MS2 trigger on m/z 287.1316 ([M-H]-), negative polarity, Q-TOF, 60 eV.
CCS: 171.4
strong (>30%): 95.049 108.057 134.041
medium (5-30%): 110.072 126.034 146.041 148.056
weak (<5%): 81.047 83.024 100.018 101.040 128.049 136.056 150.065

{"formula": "C15H17FN4O", "groups": "amide, aniline nitrogen, benzene ring, pyrazole, aryl fluoride", "smiles": "Cc1cc(NC(=O)CN2CCc3ccc(F)cc32)n(C)n1", "name": "N-(1,3-dimethyl-1H-pyrazol-5-yl)-2-(6-fluoro-2,3-dihydro-1H-indol-1-yl)acetamide"}
